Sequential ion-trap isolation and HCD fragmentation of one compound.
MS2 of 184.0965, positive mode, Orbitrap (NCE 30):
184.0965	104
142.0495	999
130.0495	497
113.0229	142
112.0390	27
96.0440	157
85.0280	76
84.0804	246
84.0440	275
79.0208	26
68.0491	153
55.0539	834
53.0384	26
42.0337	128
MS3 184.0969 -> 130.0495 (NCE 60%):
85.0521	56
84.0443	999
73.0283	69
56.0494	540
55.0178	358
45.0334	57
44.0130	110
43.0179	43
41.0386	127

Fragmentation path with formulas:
C9H14NO3+ -(C4H6)-> C5H8NO3+
1. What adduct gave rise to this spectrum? [M+H]+
2. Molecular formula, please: C9H13NO3
3. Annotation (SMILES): O=C(O)C1CC(=O)N(CC2CC2)C1
